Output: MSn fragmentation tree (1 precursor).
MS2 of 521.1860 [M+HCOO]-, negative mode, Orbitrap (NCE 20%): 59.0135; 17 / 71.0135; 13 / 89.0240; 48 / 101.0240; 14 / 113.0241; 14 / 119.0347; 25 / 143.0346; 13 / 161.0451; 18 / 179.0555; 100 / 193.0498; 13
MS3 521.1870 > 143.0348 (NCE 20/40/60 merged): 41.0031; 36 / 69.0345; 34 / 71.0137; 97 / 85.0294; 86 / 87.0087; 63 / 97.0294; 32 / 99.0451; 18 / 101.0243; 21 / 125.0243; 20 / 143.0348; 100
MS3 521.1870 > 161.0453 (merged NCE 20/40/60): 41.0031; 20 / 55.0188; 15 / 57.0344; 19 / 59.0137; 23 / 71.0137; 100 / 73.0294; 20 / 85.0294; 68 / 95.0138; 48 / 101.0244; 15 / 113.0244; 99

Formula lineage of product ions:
C22H33O14- -(C16H26O10)-> C6H7O4-
C22H33O14- -(C16H24O9)-> C6H9O5-
FORMULA	C21H32O12
NAME	Kanokoside A
SMILES	CC(C)CC(=O)OC1OC=C(COC2OC(CO)C(O)C(O)C2O)C2C3OC3C(O)(CO)C12
